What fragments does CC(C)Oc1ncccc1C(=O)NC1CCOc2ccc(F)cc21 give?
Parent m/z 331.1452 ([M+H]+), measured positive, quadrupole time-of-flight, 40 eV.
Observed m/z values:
151.0558 : 100 = C9H8FO+ / 122.0240 : 85 = C6H4NO2+ / 123.0609 : 63 = C8H8F+ / 103.0545 : 31 = C8H7+ / 139.0506 : 7 = C6H7N2O2+ / 164.0715 : 7 / 94.0288 : 4 = C5H4NO+ / 77.0390 : 4 = C6H5+ / 133.0457 : 3 = C9H6F+ / 109.0448 : 3 = C7H6F+
CCS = 178.6
